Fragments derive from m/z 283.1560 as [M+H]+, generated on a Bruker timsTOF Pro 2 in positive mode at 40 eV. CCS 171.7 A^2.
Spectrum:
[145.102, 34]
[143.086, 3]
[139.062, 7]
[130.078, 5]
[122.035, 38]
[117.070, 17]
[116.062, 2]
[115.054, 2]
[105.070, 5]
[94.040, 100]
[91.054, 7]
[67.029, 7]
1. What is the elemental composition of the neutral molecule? C16H18N4O
2. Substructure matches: amide; benzene ring
3. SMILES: CC1(NC(=O)c2nccnc2N)CCc2ccccc2C1
